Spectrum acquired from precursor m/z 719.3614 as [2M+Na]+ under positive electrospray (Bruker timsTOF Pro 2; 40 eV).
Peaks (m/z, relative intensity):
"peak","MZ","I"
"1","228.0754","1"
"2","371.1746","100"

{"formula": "C19H25FN2O3", "rdbe": "8"}
